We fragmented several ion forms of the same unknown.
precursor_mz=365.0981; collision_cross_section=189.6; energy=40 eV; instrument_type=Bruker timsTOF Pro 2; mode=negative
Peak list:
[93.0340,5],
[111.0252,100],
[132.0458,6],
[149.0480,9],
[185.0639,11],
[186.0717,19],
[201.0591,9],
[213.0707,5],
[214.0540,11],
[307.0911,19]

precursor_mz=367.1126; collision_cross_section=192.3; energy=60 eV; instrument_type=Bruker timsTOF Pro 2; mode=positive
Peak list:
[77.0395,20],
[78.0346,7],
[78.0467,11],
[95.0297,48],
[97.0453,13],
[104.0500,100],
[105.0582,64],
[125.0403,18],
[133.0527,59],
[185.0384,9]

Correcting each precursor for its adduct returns 366.1054 from 365.0981 as [M-H]-; 366.1053 from 367.1126 as [M+H]+.
Formula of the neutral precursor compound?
C17H19FN2O4S
Product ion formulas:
from the [M+H]+ precursor, 133.0527 C8H7NO+; 125.0403 C7H6FO+; 104.0500 C7H6N+; 97.0453 C6H6F+; 95.0297 C6H4F+
Which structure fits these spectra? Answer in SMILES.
CC(C)NS(=O)(=O)c1ccc(NC(=O)COc2cccc(F)c2)cc1
